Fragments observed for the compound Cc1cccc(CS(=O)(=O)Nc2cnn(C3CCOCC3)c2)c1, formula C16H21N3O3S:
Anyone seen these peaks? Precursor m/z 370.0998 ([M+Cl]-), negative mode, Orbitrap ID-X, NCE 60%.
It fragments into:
DOMINANT, >30%: [63.9622 [O2S-]]
INTERMEDIATE, 5-30%: [61.9704 [NOS-] 79.9574 [O3S-] 229.0541]
